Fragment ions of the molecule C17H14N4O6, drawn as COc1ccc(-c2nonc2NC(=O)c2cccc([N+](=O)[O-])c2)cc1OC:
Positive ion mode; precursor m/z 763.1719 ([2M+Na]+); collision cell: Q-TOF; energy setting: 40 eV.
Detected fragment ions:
strong (>30%): 393.0809
medium (5-30%): 202.0478 214.0233
weak (<5%): 186.0532
CCS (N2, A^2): 282.8
